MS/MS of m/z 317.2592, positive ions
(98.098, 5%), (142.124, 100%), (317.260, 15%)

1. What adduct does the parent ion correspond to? [M+H]+
2. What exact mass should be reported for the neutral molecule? 316.2515
3. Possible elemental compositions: C20H32N2O (+1.5 ppm), C17H33FN2O2 (-2.2 ppm), C18H37O2P (-3.8 ppm), C13H29FN8 (+6.3 ppm), C17H36N2OS (-9.2 ppm); 6 CHNOPSFCl formulas within 10 ppm
4. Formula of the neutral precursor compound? C20H32N2O
5. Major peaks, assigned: 142.124 C8H16NO+; 98.098 C6H12N+
6. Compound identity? 2-(4-{[(3-methyl-3-phenylcyclopentyl)amino]methyl}piperidin-1-yl)ethan-1-ol
7. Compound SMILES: CC1(c2ccccc2)CCC(NCC2CCN(CCO)CC2)C1
8. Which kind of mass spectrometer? Bruker timsTOF Pro 2
9. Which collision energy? 20/40/60 eV combined
10. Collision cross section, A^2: 180.6
